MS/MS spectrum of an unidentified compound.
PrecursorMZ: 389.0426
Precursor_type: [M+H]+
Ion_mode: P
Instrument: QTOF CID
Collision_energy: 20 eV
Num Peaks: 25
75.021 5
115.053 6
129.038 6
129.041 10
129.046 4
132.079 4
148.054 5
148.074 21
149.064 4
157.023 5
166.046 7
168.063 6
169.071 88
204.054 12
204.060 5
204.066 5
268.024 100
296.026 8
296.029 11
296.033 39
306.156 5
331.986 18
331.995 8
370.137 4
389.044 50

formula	C15H14F2N2O4S2
groups	aniline nitrogen, sulfonamide, benzene ring, aryl fluoride
name	N1-cyclopropyl-N4-(2,6-difluorophenyl)benzene-1,4-disulfonamide
smiles	O=S(=O)(Nc1c(F)cccc1F)c1ccc(S(=O)(=O)NC2CC2)cc1
